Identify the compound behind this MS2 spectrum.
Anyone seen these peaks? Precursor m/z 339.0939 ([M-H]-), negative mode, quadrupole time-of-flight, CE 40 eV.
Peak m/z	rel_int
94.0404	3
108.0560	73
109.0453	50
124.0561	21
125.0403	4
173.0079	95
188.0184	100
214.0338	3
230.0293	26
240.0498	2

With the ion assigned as [M-H]-, the free molecule has mass 339.0939 + 1.0073 = 340.1012.
Filtering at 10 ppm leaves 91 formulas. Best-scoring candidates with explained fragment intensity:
C12H11F3N8O +1.1 ppm, 100%
C14H17FN4O3S +1.9 ppm, 100%
C15H10F2N8 +4.5 ppm, 100%
Fragment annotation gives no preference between C14H17FN4O3S and C15H10F2N8; C14H17FN4O3S is the formula (+1.9 ppm, RDBE 8).
Main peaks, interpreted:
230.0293 C9H9FNO3S-, loss of C5H7N3
188.0184 C7H7FNO2S-, loss of C7H9N3O
173.0079 C7H6FO2S-, loss of C7H10N4O
109.0453 C7H6F-, loss of C7H10N4O3S
108.0560 C5H6N3-, loss of C9H10FNO3S
Annotation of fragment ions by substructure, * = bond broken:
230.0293 *OC(*)CNS(=O)(=O)c1ccc(C)c(F)c1
188.0184 *NS(=O)(=O)c1ccc(C)c(F)c1
173.0079 *S(=O)(=O)c1ccc(C)c(F)c1
109.0453 *c1ccc(C)c(F)c1
Answer: 3-fluoro-4-methyl-N-{[(2R,5S)-5-(1H-1,2,4-triazol-5-yl)oxolan-2-yl]methyl}benzene-1-sulfonamide; C14H17FN4O3S; Cc1ccc(S(=O)(=O)NCC2CCC(c3ncn[nH]3)O2)cc1F
